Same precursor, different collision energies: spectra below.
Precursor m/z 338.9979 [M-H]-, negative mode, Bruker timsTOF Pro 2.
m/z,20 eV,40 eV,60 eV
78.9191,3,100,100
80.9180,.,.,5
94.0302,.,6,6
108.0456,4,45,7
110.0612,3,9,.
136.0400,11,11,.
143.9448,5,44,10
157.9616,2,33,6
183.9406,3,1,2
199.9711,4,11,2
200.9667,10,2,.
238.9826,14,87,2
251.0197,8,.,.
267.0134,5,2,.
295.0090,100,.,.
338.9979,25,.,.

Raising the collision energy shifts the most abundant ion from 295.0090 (C12H12BrN2O2-) to 78.9191 (Br-).
Fragments: 295.0090 C12H12BrN2O2-; 199.9711 C7H7BrNO-; 157.9616 C5H5BrN-; 143.9448 C4H3BrN-; 136.0400 C7H6NO2-; 108.0456 C6H6NO-; 78.9191 Br-
Formula: C13H13BrN2O4
Smiles: Cc1oc(CNC(=O)c2cc(Br)cn2C)cc1C(=O)O
